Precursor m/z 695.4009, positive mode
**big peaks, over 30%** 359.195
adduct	[2M+Na]+
neutral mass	336.2049
formula	C18H28N2O4
precursor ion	C36H56N4NaO8+
fragments	359.195 C18H28N2NaO4+
instrument	Bruker timsTOF Pro 2
collision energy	20 eV
ccs	249.7
